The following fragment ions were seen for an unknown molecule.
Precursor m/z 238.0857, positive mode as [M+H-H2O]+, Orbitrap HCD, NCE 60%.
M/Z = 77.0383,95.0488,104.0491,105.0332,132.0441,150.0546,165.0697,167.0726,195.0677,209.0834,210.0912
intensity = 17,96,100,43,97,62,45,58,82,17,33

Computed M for [M+H-H2O]+: 238.0857 + 17.0033 = 255.0890
11 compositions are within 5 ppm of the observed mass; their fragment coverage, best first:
C15H13NO3 -2.2 ppm, 100%
C6H15FN5O3P -2.6 ppm, 100%
C9H14N5O2P +1.9 ppm, 83%
C8H10FN7O2 +3.9 ppm, 83%
C7H15ClFN5O2 -3.3 ppm, 60%
Coverage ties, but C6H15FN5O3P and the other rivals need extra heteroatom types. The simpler C15H13NO3 is right (-2.2 ppm; RDBE 10).
The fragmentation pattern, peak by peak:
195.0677 C13H9NO+, loss of C2H3O
167.0726 C12H9N+, loss of C3H3O2
150.0546 C8H8NO2+, loss of C7H4
132.0441 C8H6NO+, loss of C7H6O
104.0491 C7H6N+, loss of C8H6O2
Substructure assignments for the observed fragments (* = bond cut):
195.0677 *c1cccc(C(=O)c2ccccc2)c1N
150.0546 *c1cccc(CC(=O)O)c1N
104.0491 *Cc1cccc(*)c1N
What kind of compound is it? Benzene and substituted derivatives / Benzophenones
Assigned: Amfenac / C15H13NO3 / Nc1c(CC(=O)O)cccc1C(=O)c1ccccc1
